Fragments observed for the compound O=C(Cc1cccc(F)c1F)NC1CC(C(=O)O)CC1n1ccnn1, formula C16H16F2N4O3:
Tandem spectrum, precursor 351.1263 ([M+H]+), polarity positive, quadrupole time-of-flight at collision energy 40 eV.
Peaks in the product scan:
strong (>30%): 82.0659	127.0357	128.0711 | medium (5-30%): 110.0607 | weak (<5%): 80.0502	151.0871	168.0903	169.0968	172.0573
CCS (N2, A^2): 170.2
